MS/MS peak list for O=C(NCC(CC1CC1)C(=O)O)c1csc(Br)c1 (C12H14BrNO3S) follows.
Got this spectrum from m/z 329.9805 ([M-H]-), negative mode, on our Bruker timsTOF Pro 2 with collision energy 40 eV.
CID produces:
No. | m/z | Abundance | annotation
1 | 203.9111 | 100 | C5H3BrNOS-
2 | 78.9179 | 29 | Br-
3 | 113.0606 | 19 | C6H9O2-
4 | 125.0627 | 9 | 
5 | 80.9804 | 9 | C4HS-
Ion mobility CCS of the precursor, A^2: 170.7
